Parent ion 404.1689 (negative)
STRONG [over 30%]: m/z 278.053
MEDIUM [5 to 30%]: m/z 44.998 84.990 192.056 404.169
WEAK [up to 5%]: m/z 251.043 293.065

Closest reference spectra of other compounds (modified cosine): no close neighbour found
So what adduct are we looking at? [M-H]-
Empirical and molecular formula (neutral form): C20H22F3N5O
Class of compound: Azoles / Imidazoles
Compound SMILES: CN1CCC(CNc2ccc3ncc(-c4cccc(OC(F)(F)F)c4)n3n2)CC1
Instrument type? Orbitrap ID-X
CE: 45% (normalized)
